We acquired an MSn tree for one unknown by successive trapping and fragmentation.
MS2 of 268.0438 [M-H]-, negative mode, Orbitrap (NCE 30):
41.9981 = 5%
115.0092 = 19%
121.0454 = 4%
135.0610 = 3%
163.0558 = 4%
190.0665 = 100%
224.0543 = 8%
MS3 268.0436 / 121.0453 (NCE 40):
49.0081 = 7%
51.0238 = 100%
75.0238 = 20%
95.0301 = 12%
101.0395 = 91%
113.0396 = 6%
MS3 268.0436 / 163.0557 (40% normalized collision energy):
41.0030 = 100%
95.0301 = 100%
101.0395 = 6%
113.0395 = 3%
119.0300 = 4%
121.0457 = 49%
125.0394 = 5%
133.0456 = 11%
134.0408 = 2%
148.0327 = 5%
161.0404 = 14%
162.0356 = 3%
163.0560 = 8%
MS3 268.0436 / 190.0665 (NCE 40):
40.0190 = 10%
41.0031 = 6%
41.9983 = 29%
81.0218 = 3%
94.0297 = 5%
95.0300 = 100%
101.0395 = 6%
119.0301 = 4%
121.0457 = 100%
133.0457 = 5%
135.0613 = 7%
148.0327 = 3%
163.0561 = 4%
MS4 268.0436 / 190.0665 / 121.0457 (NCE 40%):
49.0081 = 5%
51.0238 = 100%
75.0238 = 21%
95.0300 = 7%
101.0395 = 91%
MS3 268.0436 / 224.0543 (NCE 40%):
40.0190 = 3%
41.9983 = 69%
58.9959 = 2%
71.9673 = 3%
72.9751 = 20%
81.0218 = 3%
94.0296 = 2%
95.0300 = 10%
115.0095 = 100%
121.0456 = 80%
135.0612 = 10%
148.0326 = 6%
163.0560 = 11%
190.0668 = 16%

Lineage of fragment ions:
C12H11FNO3S-, minus C4H5NO3S gives C8H6F-
C12H11FNO3S-, minus C2H3NO2S gives C10H8FO-
C12H11FNO3S-, minus CH2O2S gives C11H9FNO-, minus C3H3NO gives C8H6F-
C12H11FNO3S-, minus CO2 gives C11H11FNOS-
FORMULA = C12H12FNO3S
SMILES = O=C(O)C1CSC(Cc2ccc(F)cc2)C(=O)N1
NAME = 6-(4-fluorobenzyl)-5-oxothiomorpholine-3-carboxylic acid
